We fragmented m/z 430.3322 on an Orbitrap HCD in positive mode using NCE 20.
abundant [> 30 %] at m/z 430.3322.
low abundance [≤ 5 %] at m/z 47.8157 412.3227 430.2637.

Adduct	[M+H]+
Candidate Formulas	C24H44FNO4 (-1.2 ppm), C27H43NO3 (+1.5 ppm), C25H45F2NS (+2.0 ppm), C21H44N5O2P (+3.9 ppm), C25H40FN5 (-4.3 ppm); 9 CHNOPSFCl formulas within 5 ppm
Formula	C27H43NO3
Smiles	CC1CCC2N(C1)CC1C3CC4C(CC(=O)C5CC(O)CCC54C)C3CCC1C2(C)O
Reported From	Fritillaria thunbergii, Fritillaria cirrhosa, Fritillaria eduardii, among others
